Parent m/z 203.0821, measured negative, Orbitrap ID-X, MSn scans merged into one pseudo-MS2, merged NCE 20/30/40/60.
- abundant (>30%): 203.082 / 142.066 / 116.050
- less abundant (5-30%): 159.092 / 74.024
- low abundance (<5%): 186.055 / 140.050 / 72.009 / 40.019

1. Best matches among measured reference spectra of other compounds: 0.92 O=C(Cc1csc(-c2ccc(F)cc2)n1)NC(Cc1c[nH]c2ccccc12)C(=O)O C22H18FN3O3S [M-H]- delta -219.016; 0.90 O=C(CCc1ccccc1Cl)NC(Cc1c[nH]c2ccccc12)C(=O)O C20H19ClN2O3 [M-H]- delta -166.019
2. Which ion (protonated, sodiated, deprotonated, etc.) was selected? [M-H]-
3. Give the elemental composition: C11H12N2O2
4. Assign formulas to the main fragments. 159.092 C10H11N2-, 142.066 C10H8N-, 116.050 C8H6N-, 74.024 C2H4NO2-, 72.009 C2H2NO2-
5. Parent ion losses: CO2 (carbon dioxide) to 159.092
6. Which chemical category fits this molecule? Indoles and derivatives / Indolyl carboxylic acids and derivatives
7. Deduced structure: NC(Cc1c[nH]c2ccccc12)C(=O)O
8. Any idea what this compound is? L-tryptophan
